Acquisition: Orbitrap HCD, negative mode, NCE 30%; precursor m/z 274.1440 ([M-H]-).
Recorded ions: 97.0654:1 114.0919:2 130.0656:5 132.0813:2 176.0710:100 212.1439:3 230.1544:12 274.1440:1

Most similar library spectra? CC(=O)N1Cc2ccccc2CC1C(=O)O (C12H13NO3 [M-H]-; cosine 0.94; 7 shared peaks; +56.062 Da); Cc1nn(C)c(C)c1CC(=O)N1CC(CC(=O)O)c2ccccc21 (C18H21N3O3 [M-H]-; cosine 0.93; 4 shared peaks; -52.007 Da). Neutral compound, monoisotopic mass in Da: 275.1521. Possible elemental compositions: C11H22ClN5O (0.0 ppm), C10H22N5O2P (+0.6 ppm), C11H21F4NO2 (+1.6 ppm), C16H21NO3 (-3.2 ppm); 6 CHNOPSFCl formulas within 5 ppm. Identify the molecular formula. C16H21NO3. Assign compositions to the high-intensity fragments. 230.1544 C15H20NO-, 176.0710 C10H10NO2-, 130.0656 C9H8N-. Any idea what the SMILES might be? O=C(CC(C)(C)C)N1Cc2ccccc2CC1C(=O)O.
